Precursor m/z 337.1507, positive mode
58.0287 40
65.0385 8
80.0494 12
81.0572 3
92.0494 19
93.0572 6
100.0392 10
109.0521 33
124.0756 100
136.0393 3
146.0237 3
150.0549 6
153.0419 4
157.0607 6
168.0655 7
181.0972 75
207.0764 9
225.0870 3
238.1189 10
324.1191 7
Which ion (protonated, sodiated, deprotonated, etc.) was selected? [M+H]+. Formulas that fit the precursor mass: C15H20N4O5 (+0.2 ppm), C14H26FN2O2PS (-0.7 ppm), C11H24F3N2O4P (+2.5 ppm), C17H27Cl2FO (+3.3 ppm), C10H20F4N4O4 (+4.0 ppm); 25 CHNOPSFCl formulas within 5 ppm. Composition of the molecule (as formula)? C15H20N4O5. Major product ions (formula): 238.1189 C11H16N3O3+; 181.0972 C9H13N2O2+; 124.0756 C7H10NO+; 92.0494 C6H6N+; 58.0287 C2H4NO+. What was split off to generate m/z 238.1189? C4H5NO2. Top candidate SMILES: CNC(=O)c1ccc(OC)c(NC(=O)CNC(=O)CNC(C)=O)c1. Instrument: Orbitrap ID-X, MSn scans merged into one pseudo-MS2. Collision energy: stepped or merged NCE 15/20/40/60.
